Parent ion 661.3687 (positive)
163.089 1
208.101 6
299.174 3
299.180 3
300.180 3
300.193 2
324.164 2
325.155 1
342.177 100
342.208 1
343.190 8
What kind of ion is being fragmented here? [2M+Na]+
Elemental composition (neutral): C17H25N3O3
functional_groups: amide, methoxy, urea, benzene ring
Suggested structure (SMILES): CCCC(NC(N)=O)C(=O)NC1CC(c2cccc(OC)c2)C1
Which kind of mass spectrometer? Bruker timsTOF Pro 2
Collision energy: 60 eV
CCS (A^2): 245.3
